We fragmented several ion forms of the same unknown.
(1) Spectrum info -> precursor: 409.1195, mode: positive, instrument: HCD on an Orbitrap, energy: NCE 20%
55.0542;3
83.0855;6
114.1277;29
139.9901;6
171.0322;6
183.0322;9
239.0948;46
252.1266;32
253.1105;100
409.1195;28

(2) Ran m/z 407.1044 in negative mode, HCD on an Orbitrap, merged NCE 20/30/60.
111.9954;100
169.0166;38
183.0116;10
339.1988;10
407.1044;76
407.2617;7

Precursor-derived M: 408.1122 from 409.1195 as [M+H]+, 408.1117 from 407.1044 as [M-H]-.
{"formula": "C19H22Cl2N4O2", "fragments": "from the [M+H]+ precursor, 253.1105 C13H18ClN2O+, 252.1266 C13H19ClN3+, 239.0948 C12H16ClN2O+, 183.0322 C8H8ClN2O+, 114.1277 C7H16N+", "smiles": "CC(C)CC(CN(C)C(=O)c1ccncc1Cl)NC(=O)c1ccncc1Cl"}
